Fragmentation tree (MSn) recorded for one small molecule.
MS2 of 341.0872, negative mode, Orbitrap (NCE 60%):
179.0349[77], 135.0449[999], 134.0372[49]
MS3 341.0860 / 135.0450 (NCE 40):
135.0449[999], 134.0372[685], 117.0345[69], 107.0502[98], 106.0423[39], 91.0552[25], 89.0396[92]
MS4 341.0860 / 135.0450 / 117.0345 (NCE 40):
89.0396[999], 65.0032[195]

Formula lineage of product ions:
C15H17O9-, minus C7H10O7 gives C8H7O2-, minus H2O gives C8H5O-
adduct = [M-H]-
formula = C15H18O9
smiles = O(c1cc(C=CC(=O)O)ccc1O)C1OC(CO)C(O)C(O)C1O
name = Caffeic acid 3-glucoside
